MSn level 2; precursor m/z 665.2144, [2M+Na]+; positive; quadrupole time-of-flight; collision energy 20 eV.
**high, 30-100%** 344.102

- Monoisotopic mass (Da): 321.1123
- Formula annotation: C13H18F3N3OS
- Precursor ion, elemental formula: C26H36F6N6NaO2S2+
- What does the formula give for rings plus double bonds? 5
